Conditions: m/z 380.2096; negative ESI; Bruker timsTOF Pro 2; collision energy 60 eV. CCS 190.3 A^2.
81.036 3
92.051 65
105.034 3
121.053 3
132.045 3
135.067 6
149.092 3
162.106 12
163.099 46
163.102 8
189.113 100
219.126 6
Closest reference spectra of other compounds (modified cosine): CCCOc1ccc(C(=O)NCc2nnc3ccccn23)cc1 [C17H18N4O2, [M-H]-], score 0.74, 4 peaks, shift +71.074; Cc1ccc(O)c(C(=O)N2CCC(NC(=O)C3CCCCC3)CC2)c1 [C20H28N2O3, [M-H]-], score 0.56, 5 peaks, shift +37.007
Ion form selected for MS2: [M-H]-
Which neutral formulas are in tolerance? C12H29FN9O2P (+0.8 ppm), C21H27N5O2 (+1.1 ppm), C15H33Cl2N7 (-1.5 ppm), C18H33F2NO3S (+5.1 ppm); 35 CHNOPSFCl formulas within 10 ppm
Identify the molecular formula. C21H27N5O2
IHD? 11
In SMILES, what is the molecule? O=C(Nc1ccccc1)C1CCCN(c2cc(N3CCCC3CO)ncn2)C1
Proposed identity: 1-{6-[2-(hydroxymethyl)pyrrolidin-1-yl]pyrimidin-4-yl}-N-phenylpiperidine-3-carboxamide
